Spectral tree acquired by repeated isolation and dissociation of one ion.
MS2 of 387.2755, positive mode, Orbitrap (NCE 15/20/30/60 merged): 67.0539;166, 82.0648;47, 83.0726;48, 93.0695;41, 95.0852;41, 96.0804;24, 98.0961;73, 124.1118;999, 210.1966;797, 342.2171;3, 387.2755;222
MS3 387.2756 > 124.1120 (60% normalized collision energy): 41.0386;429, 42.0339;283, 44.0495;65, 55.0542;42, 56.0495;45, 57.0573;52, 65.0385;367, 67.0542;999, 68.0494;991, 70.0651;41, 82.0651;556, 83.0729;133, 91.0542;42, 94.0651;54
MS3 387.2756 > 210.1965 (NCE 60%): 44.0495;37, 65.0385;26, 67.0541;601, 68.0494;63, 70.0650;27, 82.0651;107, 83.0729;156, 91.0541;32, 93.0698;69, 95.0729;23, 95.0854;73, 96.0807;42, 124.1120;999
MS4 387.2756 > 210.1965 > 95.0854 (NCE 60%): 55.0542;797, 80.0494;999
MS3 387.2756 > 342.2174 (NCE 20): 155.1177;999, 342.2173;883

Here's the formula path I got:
C22H35N4O2+ -(C14H21N3O2)-> C8H14N+
C22H35N4O2+ -(C10H11NO2)-> C12H24N3+ -(C5H13N3)-> C7H11+
C22H35N4O2+ -(C2H7N)-> C20H28N3O2+
{"adduct": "[M+H]+", "formula": "C22H34N4O2", "name": "N-[2-(3-methoxyphenyl)ethyl]-4-{8-methyl-8-azabicyclo[3.2.1]octan-3-yl}piperazine-1-carboxamide", "smiles": "COc1cccc(CCNC(=O)N2CCN(C3CC4CCC(C3)N4C)CC2)c1"}
